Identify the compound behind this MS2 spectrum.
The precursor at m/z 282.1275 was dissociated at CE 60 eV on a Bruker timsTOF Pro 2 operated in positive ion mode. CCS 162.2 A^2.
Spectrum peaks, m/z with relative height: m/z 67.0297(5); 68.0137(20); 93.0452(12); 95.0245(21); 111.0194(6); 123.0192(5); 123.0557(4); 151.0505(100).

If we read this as [M+H]+, the neutral should be 282.1275 - 1.0073 = 281.1202 Da.
Mass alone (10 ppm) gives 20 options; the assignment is C13H19N3O2S, error +1.5 ppm, RDBE 6.
Reading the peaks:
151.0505 C7H7N2O2+, loss of C6H13NS
123.0557 C6H7N2O+, loss of C7H13NOS
123.0192 C5H3N2O2+, loss of C8H17NS
111.0194 C4H3N2O2+, loss of C9H17NS
95.0245 C4H3N2O+, loss of C9H17NOS
93.0452 C5H5N2+, loss of C8H15NO2S
68.0137 C3H2NO+, loss of C10H18N2OS
67.0297 C3H3N2+, loss of C10H17NO2S
Assign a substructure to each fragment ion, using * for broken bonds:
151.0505 *C(=O)c1cc2n(n1)CCCO2
123.0557 *c1cc2n(n1)CCCO2
On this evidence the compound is 2,6-dimethyl-4-{5H,6H,7H-pyrazolo[3,2-b][1,3]oxazine-2-carbonyl}thiomorpholine (C13H19N3O2S), SMILES CC1CN(C(=O)c2cc3n(n2)CCCO3)CC(C)S1.
